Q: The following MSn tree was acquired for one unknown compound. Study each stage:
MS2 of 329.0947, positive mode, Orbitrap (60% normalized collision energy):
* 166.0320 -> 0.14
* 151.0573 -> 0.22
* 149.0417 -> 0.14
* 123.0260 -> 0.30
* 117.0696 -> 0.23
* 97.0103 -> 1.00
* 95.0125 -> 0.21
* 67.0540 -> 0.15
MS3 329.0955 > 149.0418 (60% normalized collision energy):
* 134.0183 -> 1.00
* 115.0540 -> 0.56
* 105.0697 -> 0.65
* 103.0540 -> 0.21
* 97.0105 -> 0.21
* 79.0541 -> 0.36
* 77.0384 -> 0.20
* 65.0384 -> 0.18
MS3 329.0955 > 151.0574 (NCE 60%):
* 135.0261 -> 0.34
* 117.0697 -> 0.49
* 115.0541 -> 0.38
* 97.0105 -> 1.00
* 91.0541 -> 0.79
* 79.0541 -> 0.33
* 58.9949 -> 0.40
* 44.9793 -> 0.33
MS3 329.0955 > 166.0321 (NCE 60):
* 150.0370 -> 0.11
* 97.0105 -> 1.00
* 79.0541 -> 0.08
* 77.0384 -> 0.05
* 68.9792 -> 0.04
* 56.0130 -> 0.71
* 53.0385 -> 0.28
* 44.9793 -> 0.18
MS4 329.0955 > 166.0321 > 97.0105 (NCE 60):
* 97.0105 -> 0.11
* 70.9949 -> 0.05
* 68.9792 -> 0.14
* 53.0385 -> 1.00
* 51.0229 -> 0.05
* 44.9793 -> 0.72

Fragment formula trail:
C17H17N2O3S+ -(C8H8N2O3)-> C9H9S+
C17H17N2O3S+ -(C8H6N2O3)-> C9H11S+
C17H17N2O3S+ -(C9H9NO2)-> C8H8NOS+ -(C3H3NO)-> C5H5S+
Question: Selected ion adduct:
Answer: [M+H]+
Question: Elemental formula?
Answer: C17H16N2O3S
Question: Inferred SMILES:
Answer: N1(C(=O)c2cc(-c3ccco3)on2)CCC(c2cccs2)CC1
